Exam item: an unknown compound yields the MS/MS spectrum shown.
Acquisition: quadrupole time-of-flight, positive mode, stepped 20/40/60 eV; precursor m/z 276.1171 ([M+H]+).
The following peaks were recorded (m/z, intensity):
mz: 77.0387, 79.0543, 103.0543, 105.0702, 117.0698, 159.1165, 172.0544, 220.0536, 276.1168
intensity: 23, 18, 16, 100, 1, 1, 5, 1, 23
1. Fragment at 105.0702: C8H9+
2. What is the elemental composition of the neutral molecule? C14H17N3OS
3. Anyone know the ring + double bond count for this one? 8
4. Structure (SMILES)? C=C(C)CSc1n[nH]c(=O)n1CCc1ccccc1
5. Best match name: 3-[(2-methylprop-2-en-1-yl)sulfanyl]-4-(2-phenylethyl)-4,5-dihydro-1H-1,2,4-triazol-5-one
